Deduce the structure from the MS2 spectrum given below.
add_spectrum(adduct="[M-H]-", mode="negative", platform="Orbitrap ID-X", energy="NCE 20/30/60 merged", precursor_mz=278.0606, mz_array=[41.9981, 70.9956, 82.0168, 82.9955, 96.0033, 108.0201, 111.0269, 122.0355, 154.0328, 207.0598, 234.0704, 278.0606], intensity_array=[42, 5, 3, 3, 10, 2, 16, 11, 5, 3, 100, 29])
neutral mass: 279.0678
neutral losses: CO2 (carbon dioxide) to 234.0704
formula: C12H13N3O3S
smiles: Cc1cc(C(=O)Nc2cnn(CC(=O)O)c2)sc1C
